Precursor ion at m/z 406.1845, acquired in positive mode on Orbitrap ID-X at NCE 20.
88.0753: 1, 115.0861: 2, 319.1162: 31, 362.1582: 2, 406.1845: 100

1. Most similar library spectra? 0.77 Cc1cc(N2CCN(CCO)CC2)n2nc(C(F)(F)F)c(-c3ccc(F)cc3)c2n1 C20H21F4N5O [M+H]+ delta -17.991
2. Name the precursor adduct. [M+H]+
3. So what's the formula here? C20H22F3N5O
4. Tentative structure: c1cccc(-c2c(C(F)(F)F)nn3c(N4CCN(CCO)CC4)cc(C)nc23)c1
5. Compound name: 2-(4-(5-methyl-3-phenyl-2-(trifluoromethyl)pyrazolo[1,5-a]pyrimidin-7-yl)piperazin-1-yl)ethanol
